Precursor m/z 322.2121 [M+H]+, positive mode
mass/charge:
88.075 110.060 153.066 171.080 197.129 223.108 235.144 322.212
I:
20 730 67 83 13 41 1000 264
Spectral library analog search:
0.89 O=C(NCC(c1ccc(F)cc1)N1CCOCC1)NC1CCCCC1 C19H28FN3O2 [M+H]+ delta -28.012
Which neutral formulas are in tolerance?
C17H27N3O3 (-1.3 ppm), C12H28ClN7O (+1.4 ppm), C11H28N7O2P (+1.9 ppm), C10H24FN9O2 (+3.5 ppm); 8 CHNOPSFCl formulas within 5 ppm
Formula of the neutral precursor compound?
C17H27N3O3
Top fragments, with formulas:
235.144 C13H19N2O2+, 223.108 C11H15N2O3+, 153.066 C7H9N2O2+, 110.060 C6H8NO+
Tentative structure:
O=C(NCC(c1ccco1)N1CCOCC1)NC1CCCCC1
Instrument:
Orbitrap ID-X
Energy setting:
20% (normalized)
